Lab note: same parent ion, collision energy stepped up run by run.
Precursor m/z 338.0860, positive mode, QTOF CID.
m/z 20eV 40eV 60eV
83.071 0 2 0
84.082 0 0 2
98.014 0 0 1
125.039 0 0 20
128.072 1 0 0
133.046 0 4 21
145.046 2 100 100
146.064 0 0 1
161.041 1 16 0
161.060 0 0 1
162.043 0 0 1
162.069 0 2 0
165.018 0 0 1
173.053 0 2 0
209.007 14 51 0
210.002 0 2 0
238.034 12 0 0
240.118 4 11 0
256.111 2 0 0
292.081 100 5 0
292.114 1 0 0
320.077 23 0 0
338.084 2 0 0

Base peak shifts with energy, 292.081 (C15H15FNO2S+) first, then 145.046 (C10H6F+) at the top of the ramp.
Which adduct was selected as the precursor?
[M+H]+
What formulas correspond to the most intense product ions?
320.077 C16H15FNO3S+; 292.081 C15H15FNO2S+; 238.034 C11H9FNO2S+; 209.007 C10H6FO2S+; 145.046 C10H6F+
What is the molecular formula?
C16H16FNO4S
Structure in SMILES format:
O=C(O)C1CCCN(S(=O)(=O)c2ccc3ccccc3c2F)C1
